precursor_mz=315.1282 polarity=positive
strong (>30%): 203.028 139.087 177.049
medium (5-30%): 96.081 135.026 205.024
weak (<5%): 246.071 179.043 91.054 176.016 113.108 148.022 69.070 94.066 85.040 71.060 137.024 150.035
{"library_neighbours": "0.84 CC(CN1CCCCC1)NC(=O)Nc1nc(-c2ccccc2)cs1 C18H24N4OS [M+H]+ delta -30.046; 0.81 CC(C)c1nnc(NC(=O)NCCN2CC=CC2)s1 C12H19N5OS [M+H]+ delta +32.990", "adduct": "[M+H]+", "neutral_mass": "314.1201", "formula": "C16H18N4OS", "name": "3-[2-(2,5-dihydro-1H-pyrrol-1-yl)ethyl]-1-(5-phenyl-1,3-thiazol-2-yl)urea", "smiles": "O=C(NCCN1CC=CC1)Nc1ncc(-c2ccccc2)s1", "instrument": "Bruker timsTOF Pro 2", "collision_energy": "40 eV", "ccs": "177.8"}
